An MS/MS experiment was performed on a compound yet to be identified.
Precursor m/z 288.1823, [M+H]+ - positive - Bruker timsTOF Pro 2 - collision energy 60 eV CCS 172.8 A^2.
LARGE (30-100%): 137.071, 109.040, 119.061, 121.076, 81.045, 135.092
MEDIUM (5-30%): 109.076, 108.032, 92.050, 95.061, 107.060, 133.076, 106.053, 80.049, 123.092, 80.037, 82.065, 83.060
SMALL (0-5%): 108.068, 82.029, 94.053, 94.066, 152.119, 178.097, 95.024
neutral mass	287.1746
precursor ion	C15H22N5O+
fragments	137.071 C7H9N2O+, 121.076 C7H9N2+, 119.061 C7H7N2+, 109.040 C5H5N2O+, 81.045 C4H5N2+
formula	C15H21N5O
rdbe	8
groups	amide, imidazole, pyrazole
smiles	CCCc1[nH]ncc1C(=O)NCC1CCc2nccn2C1
